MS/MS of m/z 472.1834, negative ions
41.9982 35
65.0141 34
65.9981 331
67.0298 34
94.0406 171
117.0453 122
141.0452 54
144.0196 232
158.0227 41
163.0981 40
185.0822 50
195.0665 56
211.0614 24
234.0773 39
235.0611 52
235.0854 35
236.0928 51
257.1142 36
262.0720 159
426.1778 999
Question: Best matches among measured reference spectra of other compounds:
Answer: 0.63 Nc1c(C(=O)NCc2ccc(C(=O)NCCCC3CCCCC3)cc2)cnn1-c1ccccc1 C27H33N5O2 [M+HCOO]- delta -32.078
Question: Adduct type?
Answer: [M+HCOO]-
Question: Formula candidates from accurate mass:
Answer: C21H33NO4S2 (+0.2 ppm), C24H30ClN3S (+0.7 ppm), C21H25N5O5 (-0.9 ppm), C15H34N5O3PS2 (+2.6 ppm), C22H21N9O (-4.0 ppm); 62 CHNOPSFCl formulas within 5 ppm
Question: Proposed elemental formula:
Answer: C22H21N9O
Question: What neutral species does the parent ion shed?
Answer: CH2O2 (formic acid from the adduct) to 426.1778
Question: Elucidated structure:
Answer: C1CN(C(=O)c2cn(-c3cc(Nc4ccccc4)ncn3)cn2)CCN1c1ncccn1
Question: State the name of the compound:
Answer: N-PHENYL-6-{4-[4-(PYRIMIDIN-2-YL)PIPERAZINE-1-CARBONYL]-1H-IMIDAZOL-1-YL}PYRIMIDIN-4-AMINE
Question: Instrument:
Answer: Orbitrap ID-X, MSn scans merged into one pseudo-MS2
Question: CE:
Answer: merged NCE 15/20/40/60
